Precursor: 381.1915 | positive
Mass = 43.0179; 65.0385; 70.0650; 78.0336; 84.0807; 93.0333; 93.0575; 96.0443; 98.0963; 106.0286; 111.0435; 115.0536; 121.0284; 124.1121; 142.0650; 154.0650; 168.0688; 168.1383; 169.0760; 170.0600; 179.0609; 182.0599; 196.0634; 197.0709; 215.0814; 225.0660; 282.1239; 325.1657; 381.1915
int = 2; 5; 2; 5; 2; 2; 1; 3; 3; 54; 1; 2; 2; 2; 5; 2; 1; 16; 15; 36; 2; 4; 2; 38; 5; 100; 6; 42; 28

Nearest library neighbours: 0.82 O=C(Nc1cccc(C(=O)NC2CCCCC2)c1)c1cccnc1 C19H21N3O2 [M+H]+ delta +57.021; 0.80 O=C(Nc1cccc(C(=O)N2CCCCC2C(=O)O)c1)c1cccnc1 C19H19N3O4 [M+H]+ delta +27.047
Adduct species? [M+H]+
Neutral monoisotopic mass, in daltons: 380.1848
Which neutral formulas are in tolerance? C21H24N4O3 (-1.6 ppm), C16H24F4N4O2 (+1.8 ppm), C16H33ClN4S2 (+1.9 ppm); 35 CHNOPSFCl formulas within 5 ppm
From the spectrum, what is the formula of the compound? C21H24N4O3
What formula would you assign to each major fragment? 325.1657 C18H21N4O2+, 225.0660 C13H9N2O2+, 197.0709 C12H9N2O+, 170.0600 C11H8NO+, 106.0286 C6H4NO+
Deduced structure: CCC(=O)N1CCCN(C(=O)c2cccc(NC(=O)c3cccnc3)c2)CC1
MS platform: Orbitrap ID-X
Which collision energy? merged NCE 20/30/60
